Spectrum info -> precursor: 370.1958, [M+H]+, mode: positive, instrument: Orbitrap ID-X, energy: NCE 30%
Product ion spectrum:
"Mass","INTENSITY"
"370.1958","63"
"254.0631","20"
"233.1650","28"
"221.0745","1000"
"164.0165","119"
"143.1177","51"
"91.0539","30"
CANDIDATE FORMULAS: C18H25F6N (-1.6 ppm), C11H28FN9S2 (-2.1 ppm), C21H27N3OS (+2.8 ppm); 24 CHNOPSFCl formulas within 5 ppm
FORMULA: C21H27N3OS
PRECURSOR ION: C21H28N3OS+
CLASS: Organoheterocyclic compounds / Thienopyrroles
SMILES: CC(C)N(CCCNC(=O)c1cc2sccc2n1C)Cc1ccccc1
